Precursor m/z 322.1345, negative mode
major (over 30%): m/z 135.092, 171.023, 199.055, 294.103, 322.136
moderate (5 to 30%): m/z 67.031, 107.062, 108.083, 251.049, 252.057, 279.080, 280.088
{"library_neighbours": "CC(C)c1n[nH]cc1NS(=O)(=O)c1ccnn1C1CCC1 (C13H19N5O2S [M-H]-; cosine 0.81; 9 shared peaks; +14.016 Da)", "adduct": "[M-H]-", "neutral_mass": "323.1416", "candidate_formulas": "C14H27ClNO3P (+0.2 ppm), C14H21N5O2S (+0.6 ppm), C14H18F5N3 (-1.0 ppm), C11H20ClF2N7 (-5.9 ppm), C10H21N5O7 (-7.2 ppm); 35 CHNOPSFCl formulas within 10 ppm", "formula": "C14H21N5O2S", "fragments": "294.103 C12H16N5O2S-; 280.088 C11H14N5O2S-; 279.080 C11H13N5O2S-; 252.057 C9H10N5O2S-; 251.049 C9H9N5O2S-; 199.055 C8H11N2O2S-; 171.023 C6H7N2O2S-; 135.092 C8H11N2-", "smiles": "CC(C)n1cc(NS(=O)(=O)c2ccnn2CC2CCC2)cn1", "instrument": "Bruker timsTOF Pro 2", "collision_energy": "40 eV", "ccs": "175.7"}
